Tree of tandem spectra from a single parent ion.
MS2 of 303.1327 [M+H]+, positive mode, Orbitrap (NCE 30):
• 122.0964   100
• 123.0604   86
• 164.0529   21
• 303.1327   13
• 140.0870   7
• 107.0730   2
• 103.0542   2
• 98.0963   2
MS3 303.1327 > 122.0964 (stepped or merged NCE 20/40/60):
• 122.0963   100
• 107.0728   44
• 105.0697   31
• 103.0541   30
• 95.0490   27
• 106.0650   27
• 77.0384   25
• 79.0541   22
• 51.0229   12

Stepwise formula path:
C17H20FN2S+ -(C9H8FNS)-> C8H12N+
Q: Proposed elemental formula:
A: C17H19FN2S
Q: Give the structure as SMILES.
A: Cc1ccc(C)c(NC(=S)NCCc2ccc(F)cc2)c1
